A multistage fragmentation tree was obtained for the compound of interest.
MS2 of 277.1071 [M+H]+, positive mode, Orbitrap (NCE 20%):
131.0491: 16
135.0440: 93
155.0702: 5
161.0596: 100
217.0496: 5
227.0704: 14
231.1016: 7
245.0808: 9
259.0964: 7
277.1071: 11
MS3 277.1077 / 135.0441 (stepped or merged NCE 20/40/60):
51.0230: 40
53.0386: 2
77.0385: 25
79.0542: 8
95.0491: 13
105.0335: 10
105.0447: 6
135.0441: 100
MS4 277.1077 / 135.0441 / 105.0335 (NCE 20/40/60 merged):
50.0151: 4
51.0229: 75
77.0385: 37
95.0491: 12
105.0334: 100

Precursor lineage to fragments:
C15H17O5+, minus C7H10O3 gives C8H7O2+, minus CH2O gives C7H5O+
formula: C15H16O5
smiles: COC1=CC(=O)OC(CCc2ccc3c(c2)OCO3)C1
name: Dihydromethysticin
